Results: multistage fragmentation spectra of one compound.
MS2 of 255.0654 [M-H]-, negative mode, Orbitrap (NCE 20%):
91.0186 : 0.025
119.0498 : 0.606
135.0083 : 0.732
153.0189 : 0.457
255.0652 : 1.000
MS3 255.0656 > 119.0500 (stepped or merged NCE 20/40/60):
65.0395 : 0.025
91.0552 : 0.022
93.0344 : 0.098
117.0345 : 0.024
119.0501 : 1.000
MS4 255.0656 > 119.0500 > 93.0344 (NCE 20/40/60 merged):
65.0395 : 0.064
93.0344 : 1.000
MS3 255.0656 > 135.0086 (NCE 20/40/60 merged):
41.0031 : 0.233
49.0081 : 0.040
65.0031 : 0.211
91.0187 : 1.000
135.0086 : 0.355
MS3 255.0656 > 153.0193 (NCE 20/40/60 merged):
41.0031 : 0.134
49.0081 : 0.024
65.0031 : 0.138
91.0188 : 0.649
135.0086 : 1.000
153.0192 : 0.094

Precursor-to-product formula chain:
C15H11O4- -(C7H4O3)-> C8H7O- -(C2H2)-> C6H5O-
C15H11O4- -(C8H8O)-> C7H3O3-
{"formula": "C15H12O4", "class": "Linear 1,3-diarylpropanoids / Chalcones and dihydrochalcones", "smiles": "Oc1ccc(C=CC(=O)c2ccc(O)cc2O)cc1", "name": "isoliquiritigenin"}
